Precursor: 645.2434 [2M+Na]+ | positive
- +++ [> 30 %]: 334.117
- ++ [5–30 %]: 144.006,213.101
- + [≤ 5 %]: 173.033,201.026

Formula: C17H17N3O3
Fragments: 334.117 C17H17N3NaO3+, 213.101 C11H14N2NaO+, 173.033 C7H6N2NaO2+, 144.006 C6H3NNaO2+
Smiles: O=C(NCC(=O)N1CCCc2ccccc21)c1cccnc1O
Instrument: Bruker timsTOF Pro 2
Collision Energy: stepped 20/40/60 eV
Ccs: 249.7
